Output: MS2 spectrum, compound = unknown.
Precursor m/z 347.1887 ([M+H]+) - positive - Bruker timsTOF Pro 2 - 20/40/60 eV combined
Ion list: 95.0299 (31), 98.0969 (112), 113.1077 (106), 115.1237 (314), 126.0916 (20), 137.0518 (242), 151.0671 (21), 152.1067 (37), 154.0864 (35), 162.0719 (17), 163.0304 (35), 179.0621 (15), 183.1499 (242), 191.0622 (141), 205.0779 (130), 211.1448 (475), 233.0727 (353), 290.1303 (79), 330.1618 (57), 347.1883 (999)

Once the [M+H]+ adduct is accounted for, M = 347.1887 - 1.0073 = 346.1814 Da.
With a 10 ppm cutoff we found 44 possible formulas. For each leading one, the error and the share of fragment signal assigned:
C19H27N2O2P +1.2 ppm, 97%
C9H25F2N8O2P +2.3 ppm, 81%
C18H23FN4O2 +2.7 ppm, 97%
C11H20F2N10O +7.1 ppm, 88%
C13H26N6O3S +7.8 ppm, 91%
Spectrum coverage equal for C18H23FN4O2 and C19H27N2O2P. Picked C18H23FN4O2, +2.7 ppm, RDBE 9.
Top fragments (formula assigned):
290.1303 C15H17FN3O2+, loss of C3H7N
233.0727 C12H10FN2O2+, loss of C6H14N2
205.0779 C11H10FN2O+, loss of C7H14N2O
191.0622 C10H8FN2O+, loss of C8H16N2O
183.1499 C10H19N2O+, loss of C8H5FN2O
137.0518 C7H6FN2+, loss of C11H18N2O2
115.1237 C6H15N2+, loss of C12H9FN2O2
113.1077 C6H13N2+, loss of C12H11FN2O2
98.0969 C6H12N+, loss of C12H12FN3O2
Fragment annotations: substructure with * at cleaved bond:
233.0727 *C(=O)CCCc1nc(-c2ccc(F)cc2)no1
205.0779 *CCCc1nc(-c2ccc(F)cc2)no1
191.0622 *CCc1nc(-c2ccc(F)cc2)no1
183.1499 *CCCC(=O)N1CC(C)NC(C)C1
ID: CC1CN(C(=O)CCCc2nc(-c3ccc(F)cc3)no2)CC(C)N1  FORMULA: C18H23FN4O2
